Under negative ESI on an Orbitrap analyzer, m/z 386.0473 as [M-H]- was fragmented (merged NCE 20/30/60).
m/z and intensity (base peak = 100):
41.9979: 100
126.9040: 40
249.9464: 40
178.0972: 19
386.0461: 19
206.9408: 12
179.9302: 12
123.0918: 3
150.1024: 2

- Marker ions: 126.9040 = iodide, 41.9979 = cyanate
- Which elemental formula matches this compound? C13H18IN5O
- Suggested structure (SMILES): Cn1ncc(I)c1C(=O)NCc1cc(C(C)(C)C)n[nH]1
